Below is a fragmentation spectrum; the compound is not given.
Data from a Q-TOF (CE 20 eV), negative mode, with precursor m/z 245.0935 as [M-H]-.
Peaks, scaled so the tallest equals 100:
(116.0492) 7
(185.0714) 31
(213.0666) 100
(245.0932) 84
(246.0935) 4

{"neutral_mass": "246.1004", "precursor_ion": "C13H13N2O3-", "fragments": "213.0666 C12H9N2O2-, 185.0714 C11H9N2O-, 116.0492 C8H6N-", "neutral_losses": "CH4O (methanol) to 213.0666", "formula": "C13H14N2O3", "rdbe": "8", "groups": "ester, amide, methoxy, benzene ring, indole", "smiles": "COC(=O)C(C)NC(=O)c1ccc2[nH]ccc2c1"}
